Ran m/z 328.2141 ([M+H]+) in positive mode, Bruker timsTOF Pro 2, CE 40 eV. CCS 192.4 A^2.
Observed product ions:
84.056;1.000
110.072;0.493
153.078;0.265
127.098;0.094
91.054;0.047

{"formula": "C18H25N5O", "groups": "urea; benzene ring", "smiles": "CC(NC(=O)NC1CCC(c2ccccc2)CC1)c1nncn1C"}
